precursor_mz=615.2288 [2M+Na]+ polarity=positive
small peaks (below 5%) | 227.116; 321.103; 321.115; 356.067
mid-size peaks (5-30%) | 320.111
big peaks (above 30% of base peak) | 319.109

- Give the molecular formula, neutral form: C14H20N2O3S
- PRECURSOR_FORMULA: C28H40N4NaO6S2+
- Report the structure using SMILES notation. CC(=O)N(C)C(C)c1cccc(N2CCCS2(=O)=O)c1
- State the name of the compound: N-{1-[3-(1,1-dioxo-1lambda6,2-thiazolidin-2-yl)phenyl]ethyl}-N-methylacetamide
- Instrument: Bruker timsTOF Pro 2
- Energy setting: 20/40/60 eV combined
- CCS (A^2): 231.8
